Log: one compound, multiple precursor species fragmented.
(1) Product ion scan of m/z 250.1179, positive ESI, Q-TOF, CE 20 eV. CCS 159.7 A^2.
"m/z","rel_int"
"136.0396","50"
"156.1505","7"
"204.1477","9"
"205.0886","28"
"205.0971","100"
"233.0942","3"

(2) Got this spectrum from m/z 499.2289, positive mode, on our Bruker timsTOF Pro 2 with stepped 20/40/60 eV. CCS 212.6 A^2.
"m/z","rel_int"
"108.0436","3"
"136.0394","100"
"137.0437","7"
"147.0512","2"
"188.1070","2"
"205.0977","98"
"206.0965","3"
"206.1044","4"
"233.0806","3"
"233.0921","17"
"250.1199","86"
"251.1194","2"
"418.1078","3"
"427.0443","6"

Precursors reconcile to 249.1106 from 250.1179 as [M+H]+, 249.1108 from 499.2289 as [2M+H]+.
Question: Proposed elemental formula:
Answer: C12H15N3O3
Question: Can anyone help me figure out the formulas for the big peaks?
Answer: from the [2M+H]+ precursor, 250.1199 C12H16N3O3+, 233.0921 C12H13N2O3+, 205.0977 C11H13N2O2+, 136.0394 C7H6NO2+
Question: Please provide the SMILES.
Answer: N1(C(=O)c2cc(C)nc(O)c2)CCCC1C(N)=O
